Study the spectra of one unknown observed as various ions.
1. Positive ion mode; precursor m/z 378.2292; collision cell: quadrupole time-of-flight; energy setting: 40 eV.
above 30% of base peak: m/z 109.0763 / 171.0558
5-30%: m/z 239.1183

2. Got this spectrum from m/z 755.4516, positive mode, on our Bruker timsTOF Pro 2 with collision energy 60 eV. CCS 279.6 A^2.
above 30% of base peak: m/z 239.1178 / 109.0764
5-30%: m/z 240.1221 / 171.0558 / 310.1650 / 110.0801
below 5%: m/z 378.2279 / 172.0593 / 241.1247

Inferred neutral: 377.2219 from 378.2292 as [M+H]+, 377.2222 from 755.4516 as [2M+H]+
Q: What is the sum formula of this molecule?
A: C22H27N5O
Q: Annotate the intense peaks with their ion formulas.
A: from the [2M+H]+ precursor, 378.2279 C22H28N5O+, 310.1650 C17H20N5O+, 239.1178 C15H15N2O+, 171.0558 C10H7N2O+, 109.0764 C6H9N2+
Q: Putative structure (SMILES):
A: c1(C)c(CN(C)C(=O)c2cnn(C3CCCC3)c2-c2ccccc2)cnn1C
